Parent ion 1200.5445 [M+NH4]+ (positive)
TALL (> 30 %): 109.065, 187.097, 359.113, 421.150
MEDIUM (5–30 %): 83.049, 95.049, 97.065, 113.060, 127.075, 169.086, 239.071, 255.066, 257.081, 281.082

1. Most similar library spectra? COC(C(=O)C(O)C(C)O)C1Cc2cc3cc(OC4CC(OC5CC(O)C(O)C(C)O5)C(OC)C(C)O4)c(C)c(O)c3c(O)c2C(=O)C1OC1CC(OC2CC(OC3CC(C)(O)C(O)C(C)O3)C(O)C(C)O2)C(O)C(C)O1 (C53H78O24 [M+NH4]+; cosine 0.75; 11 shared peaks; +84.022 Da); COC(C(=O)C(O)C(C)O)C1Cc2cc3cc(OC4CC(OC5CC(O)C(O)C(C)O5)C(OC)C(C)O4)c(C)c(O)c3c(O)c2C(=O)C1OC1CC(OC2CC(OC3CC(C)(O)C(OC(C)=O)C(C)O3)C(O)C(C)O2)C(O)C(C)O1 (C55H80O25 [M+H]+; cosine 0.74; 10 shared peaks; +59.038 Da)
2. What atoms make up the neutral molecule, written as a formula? C57H82O26
3. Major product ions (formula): 187.097 C9H15O4+, 169.086 C9H13O3+, 127.075 C7H11O2+, 113.060 C6H9O2+, 109.065 C7H9O+, 97.065 C6H9O+, 95.049 C6H7O+, 83.049 C5H7O+
4. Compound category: Organooxygen compounds / Carbohydrates and carbohydrate conjugates
5. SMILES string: COC(C(=O)C(O)C(C)O)C1Cc2cc3cc(OC4CC(OC5CC(O)C(OC)C(C)O5)C(OC(C)=O)C(C)O4)c(C)c(O)c3c(O)c2C(=O)C1OC1CC(OC2CC(OC3CC(C)(O)C(OC(C)=O)C(C)O3)C(O)C(C)O2)C(O)C(C)O1
6. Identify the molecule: chromomycin a3
7. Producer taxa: Streptomyces griseus, Streptomyces roseiscleroticus and others
8. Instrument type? Orbitrap ID-X
9. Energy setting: stepped or merged NCE 15/20/60
